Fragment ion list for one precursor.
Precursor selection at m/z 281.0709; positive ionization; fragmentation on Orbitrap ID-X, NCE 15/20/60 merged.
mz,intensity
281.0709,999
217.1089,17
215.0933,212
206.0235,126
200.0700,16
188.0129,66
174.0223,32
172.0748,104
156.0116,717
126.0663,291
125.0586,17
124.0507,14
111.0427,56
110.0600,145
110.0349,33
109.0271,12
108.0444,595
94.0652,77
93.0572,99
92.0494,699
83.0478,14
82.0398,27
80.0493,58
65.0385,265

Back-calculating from [M+H]+, 281.0709 - 1.0073 yields a neutral mass of 280.0636 Da.
Mass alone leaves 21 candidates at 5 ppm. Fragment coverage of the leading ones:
C8H13FN4O4S -1.9 ppm, 91%
C11H12N4O3S +2.2 ppm, 97%
C9H17N2O4PS -3.7 ppm, 73%
C10H17ClN2O3S -4.3 ppm, 73%
Formula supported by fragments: C11H12N4O3S, +2.2 ppm, RDBE 8.
Going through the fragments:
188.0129 C5H6N3O3S+, loss of C6H7N
156.0116 C6H6NO2S+, loss of C5H7N3O
126.0663 C5H8N3O+, loss of C6H5NO2S
111.0427 C4H5N3O+, loss of C7H8NO2S
110.0349 C4H4N3O+, loss of C7H9NO2S
94.0652 C6H8N+, loss of C5H5N3O3S
93.0572 C6H7N+, loss of C5H6N3O3S
92.0494 C6H6N+, loss of C5H7N3O3S
Substructure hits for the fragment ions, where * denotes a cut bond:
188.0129 *S(=O)(=O)Nc1ncc(OC)cn1
156.0116 *S(=O)(=O)c1ccc(N)cc1
126.0663 *Nc1ncc(OC)cn1
111.0427 *Nc1ncc(O*)cn1
Class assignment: Benzenoids > Benzene and substituted derivatives > Benzenesulfonamides
The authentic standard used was sulfameter, C11H12N4O3S, SMILES c1(OC)cnc(NS(=O)(=O)c2ccc(N)cc2)nc1.
